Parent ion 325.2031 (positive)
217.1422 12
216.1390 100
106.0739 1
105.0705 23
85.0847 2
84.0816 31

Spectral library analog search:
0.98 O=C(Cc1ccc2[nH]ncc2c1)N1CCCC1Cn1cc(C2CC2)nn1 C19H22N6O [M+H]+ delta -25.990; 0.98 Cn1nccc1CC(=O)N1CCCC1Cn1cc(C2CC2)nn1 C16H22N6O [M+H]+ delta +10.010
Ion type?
[M+H]+
Chemical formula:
C19H24N4O
Assigned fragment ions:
216.1390 C14H18NO+, 105.0705 C8H9+, 84.0816 C5H10N+
Substructures:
amide; benzene ring; pyrrolidine
Resolved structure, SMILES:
Cc1ccccc1CC(=O)N1CCCC1Cn1cc(C2CC2)nn1
Instrument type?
Bruker timsTOF Pro 2
Energy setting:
40 eV
Collision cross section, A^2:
169.8
